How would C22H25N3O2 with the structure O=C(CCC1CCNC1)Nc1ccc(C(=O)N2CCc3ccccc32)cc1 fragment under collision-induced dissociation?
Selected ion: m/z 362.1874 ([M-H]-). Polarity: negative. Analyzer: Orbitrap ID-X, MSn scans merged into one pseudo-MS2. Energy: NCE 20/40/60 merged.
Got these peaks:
116.051 100 C8H6N-
362.187 64 C22H24N3O2-
118.066 30 C8H8N-
237.103 18 C15H13N2O-
216.127 14 C13H16N2O-
122.025 12
94.030 9 C5H4NO-
123.032 5
120.045 5 C7H6NO-
92.050 4 C6H6N-
41.998 3 CNO-
